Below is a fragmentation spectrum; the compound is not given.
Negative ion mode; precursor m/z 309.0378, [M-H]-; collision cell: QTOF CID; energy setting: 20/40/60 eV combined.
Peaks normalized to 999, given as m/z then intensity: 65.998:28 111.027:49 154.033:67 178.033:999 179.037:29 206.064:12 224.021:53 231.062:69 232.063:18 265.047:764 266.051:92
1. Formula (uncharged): C13H14N2O3S2
2. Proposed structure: OC(=O)c1csc(CCNC(=O)c2ccc(CC)s2)n1
